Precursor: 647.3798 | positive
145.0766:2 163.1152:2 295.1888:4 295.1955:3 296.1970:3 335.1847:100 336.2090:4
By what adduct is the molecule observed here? [2M+Na]+. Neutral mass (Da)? 312.1950. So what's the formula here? C18H24N4O. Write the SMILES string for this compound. Cc1cccc2nc(CNC(=O)CC3CC4CCC(C3)N4)cn12. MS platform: Bruker timsTOF Pro 2. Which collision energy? 60 eV. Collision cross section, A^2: 251.7.
